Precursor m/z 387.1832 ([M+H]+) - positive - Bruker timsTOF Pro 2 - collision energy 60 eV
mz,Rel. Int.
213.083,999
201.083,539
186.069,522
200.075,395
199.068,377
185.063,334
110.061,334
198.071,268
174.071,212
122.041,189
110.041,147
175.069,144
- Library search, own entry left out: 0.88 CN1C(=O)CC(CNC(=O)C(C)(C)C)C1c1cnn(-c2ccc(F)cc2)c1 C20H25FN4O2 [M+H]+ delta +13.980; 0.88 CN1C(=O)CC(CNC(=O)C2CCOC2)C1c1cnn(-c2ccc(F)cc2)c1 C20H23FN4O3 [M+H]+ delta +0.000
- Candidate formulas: C20H23FN4O3 (+1.3 ppm), C16H27F4N2O2P (+3.4 ppm), C22H26O6 (+7.7 ppm); 91 CHNOPSFCl formulas within 10 ppm
- Identify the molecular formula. C20H23FN4O3
- State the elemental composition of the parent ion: C20H24FN4O3+
- Groups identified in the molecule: amide, lactam, benzene ring, pyrazole, aryl fluoride
- In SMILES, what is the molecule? CN1C(=O)CC(CNC(=O)C2CCCO2)C1c1cnn(-c2ccc(F)cc2)c1
